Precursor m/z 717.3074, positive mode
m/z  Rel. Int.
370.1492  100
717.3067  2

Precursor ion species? [2M+Na]+
Molecule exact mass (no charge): 347.1594
What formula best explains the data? C16H21N5O4
Which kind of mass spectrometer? Bruker timsTOF Pro 2
Energy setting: 20 eV
CCS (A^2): 269.7
